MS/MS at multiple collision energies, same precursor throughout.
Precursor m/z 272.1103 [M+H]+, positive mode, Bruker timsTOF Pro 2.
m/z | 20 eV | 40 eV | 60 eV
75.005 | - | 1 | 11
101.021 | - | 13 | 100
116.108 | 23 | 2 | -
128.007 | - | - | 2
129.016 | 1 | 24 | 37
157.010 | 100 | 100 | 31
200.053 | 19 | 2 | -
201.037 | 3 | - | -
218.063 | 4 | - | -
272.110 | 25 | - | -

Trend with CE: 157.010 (C7H3F2O2+) dominant early, 101.021 (C5H3F2+) dominant late.
- Base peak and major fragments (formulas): 200.053 C9H8F2NO2+, 157.010 C7H3F2O2+, 129.016 C6H3F2O+, 116.108 C6H14NO+, 101.021 C5H3F2+
- Predicted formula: C13H15F2NO3
- Proposed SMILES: CC1CCOCCN1C(=O)c1cc(F)c(O)c(F)c1
